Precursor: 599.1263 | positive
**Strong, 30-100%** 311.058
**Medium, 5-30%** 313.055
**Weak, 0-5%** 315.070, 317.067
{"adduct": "[2M+Na]+", "formula": "C13H12N4O2S", "instrument": "Bruker timsTOF Pro 2", "collision_energy": "40 eV", "ccs": "223.1"}
